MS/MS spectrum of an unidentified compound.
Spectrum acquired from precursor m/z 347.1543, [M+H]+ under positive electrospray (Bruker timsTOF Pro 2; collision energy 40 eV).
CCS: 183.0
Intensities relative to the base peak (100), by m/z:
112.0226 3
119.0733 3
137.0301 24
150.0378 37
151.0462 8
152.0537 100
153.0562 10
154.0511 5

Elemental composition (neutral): C17H22N4O2S. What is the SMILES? CCOc1cc(CNC(=O)NC(c2nc(C)cs2)C2CC2)ccn1.
